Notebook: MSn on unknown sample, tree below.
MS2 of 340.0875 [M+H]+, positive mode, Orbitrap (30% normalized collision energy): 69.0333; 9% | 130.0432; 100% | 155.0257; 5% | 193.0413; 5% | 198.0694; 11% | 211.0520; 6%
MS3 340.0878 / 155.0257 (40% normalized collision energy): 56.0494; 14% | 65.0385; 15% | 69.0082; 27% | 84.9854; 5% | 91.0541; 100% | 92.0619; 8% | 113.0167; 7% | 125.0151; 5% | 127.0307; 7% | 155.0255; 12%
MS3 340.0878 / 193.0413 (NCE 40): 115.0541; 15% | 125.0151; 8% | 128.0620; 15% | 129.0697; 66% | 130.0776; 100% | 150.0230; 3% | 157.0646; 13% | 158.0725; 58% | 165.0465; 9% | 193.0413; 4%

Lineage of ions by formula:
C15H19ClN3O2S+, minus C7H11N3OS gives C8H8ClO+
C15H19ClN3O2S+, minus C4H9N3OS gives C11H10ClO+
formula: C15H18ClN3O2S
name: 4-(4-chloro-2-methylphenoxy)-N-(5-ethyl-1,3,4-thiadiazol-2-yl)butanamide
smiles: CCc1nnc(NC(=O)CCCOc2ccc(Cl)cc2C)s1
